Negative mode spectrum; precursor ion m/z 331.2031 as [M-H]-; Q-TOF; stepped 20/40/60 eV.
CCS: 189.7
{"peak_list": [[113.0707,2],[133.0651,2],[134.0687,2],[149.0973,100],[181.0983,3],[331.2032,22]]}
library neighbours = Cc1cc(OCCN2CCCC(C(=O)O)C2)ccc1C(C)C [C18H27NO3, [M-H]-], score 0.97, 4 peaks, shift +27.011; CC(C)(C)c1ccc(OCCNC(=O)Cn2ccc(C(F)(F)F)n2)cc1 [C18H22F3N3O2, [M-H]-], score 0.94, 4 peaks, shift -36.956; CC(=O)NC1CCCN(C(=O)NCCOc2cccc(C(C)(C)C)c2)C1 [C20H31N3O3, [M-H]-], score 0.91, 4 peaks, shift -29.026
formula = C19H28N2O3
smiles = CC(C)(C)c1ccc(OCCCC(=O)N2CCC(C(N)=O)C2)cc1
